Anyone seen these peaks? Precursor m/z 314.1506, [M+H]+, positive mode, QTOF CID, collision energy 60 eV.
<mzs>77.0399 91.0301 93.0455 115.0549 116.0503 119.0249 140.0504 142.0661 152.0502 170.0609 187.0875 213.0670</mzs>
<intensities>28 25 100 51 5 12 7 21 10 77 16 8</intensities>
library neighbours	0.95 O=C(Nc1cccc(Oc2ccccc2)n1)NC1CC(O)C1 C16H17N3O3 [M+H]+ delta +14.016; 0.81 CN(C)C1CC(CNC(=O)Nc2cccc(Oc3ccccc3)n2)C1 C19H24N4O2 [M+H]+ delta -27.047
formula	C17H19N3O3
smiles	O=C(NCC1CC(O)C1)Nc1cccc(Oc2ccccc2)n1
